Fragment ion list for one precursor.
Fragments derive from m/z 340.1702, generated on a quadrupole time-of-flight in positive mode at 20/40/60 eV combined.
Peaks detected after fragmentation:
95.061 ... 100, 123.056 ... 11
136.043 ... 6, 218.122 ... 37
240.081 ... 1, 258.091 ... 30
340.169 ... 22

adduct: [M+H]+
formula: C16H25N3O3S
smiles: Cn1ccc(CC(=O)N(C2CCCCC2)C2CCS(=O)(=O)C2)n1
